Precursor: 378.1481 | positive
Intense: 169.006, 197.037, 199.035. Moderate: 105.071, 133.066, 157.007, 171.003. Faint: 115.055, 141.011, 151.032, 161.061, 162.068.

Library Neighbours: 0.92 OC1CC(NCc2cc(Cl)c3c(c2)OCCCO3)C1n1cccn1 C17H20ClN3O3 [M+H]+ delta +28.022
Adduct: [M+H]+
Formula: C20H24ClNO4
Precursor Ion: C20H25ClNO4+
Smiles: COc1ccc(CCNCc2cc(Cl)c3c(c2)OCCCO3)cc1OC
Instrument: Bruker timsTOF Pro 2
Collision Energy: 40 eV
Ccs: 187.4
